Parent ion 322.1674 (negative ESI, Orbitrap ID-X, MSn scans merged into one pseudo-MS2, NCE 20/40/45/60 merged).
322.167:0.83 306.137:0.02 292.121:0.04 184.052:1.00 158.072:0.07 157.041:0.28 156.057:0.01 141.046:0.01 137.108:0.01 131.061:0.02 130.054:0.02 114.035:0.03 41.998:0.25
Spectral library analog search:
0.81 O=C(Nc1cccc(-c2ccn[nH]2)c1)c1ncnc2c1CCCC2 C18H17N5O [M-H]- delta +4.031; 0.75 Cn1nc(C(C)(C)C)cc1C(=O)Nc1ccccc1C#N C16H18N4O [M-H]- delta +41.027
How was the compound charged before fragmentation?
[M-H]-
Formula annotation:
C18H21N5O
Neutral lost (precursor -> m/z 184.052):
C8H14N2
Are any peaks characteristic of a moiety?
41.998 = cyanate
Enter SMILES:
Cn1cc(C(=O)Nc2cccc(-c3cn[nH]c3)c2)c(C(C)(C)C)n1
